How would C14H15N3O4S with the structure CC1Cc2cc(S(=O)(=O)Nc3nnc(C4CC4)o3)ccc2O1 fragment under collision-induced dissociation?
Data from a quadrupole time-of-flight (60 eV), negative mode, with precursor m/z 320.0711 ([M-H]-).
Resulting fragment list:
132.0585=100
148.0535=38
103.9681=30
237.0329=26
172.0640=22
197.0276=12 (C9H9O3S-)
195.9933=11
158.0608=9
173.0716=8
63.9622=8 (O2S-)
157.0409=8
221.0013=7 (C9H5N2O3S-)
158.0495=5
108.0206=3 (C4H2N3O-)
133.0306=3
CCS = 178.0
